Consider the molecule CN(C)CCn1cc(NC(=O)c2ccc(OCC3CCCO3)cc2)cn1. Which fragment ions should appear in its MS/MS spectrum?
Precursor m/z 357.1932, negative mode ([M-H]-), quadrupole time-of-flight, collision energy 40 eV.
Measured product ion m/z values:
271.1191   1.00; 120.0220   0.86; 272.1272   0.62; 92.0271   0.60; 271.1259   0.56; 214.0618   0.49; 185.0354   0.39; 285.1127   0.28
